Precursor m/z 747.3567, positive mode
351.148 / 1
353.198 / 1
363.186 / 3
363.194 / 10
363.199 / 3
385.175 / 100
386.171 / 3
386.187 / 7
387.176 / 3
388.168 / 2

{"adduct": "[2M+Na]+", "formula": "C19H26N2O5", "fragments": "385.175 C19H26N2NaO5+", "instrument": "Bruker timsTOF Pro 2", "collision_energy": "20 eV", "ccs": "281.9"}
